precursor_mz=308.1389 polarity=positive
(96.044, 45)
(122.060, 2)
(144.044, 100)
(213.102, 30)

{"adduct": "[M+H]+", "formula": "C18H17N3O2", "smiles": "O=C(c1cc2ccccn2c1)N1CCC(Oc2ccncc2)C1", "instrument": "Orbitrap ID-X", "collision_energy": "NCE 30"}
